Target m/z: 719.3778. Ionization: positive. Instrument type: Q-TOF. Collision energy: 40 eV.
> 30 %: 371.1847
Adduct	[2M+Na]+
Formula	C21H24N4O
